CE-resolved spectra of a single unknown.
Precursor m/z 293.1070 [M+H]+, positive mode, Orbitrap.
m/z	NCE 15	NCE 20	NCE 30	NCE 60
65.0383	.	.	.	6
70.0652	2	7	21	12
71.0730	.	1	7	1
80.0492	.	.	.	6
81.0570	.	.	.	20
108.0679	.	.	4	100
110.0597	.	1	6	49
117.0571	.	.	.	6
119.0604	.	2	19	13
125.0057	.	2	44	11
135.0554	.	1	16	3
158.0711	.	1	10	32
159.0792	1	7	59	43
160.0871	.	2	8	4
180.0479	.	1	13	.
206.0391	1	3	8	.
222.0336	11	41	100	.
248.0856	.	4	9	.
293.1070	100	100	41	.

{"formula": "C13H16N4O2S", "smiles": "Cc1ccnc(-n2cc(S(=O)(=O)NC3(C)CC3)cn2)c1"}
